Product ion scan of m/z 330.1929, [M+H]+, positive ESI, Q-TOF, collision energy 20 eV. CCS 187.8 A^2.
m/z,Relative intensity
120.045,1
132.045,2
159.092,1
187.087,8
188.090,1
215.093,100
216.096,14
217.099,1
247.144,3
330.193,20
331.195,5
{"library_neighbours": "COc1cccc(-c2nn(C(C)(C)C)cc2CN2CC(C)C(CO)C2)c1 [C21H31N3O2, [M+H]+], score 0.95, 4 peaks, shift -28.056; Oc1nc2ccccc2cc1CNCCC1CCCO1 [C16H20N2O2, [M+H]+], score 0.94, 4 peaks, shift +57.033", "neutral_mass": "329.1852", "formula": "C17H23N5O2", "precursor_ion": "C17H24N5O2+", "smiles": "CC1CN(C(=O)c2ccc(NCc3cnnn3C)cc2)CC(C)O1"}
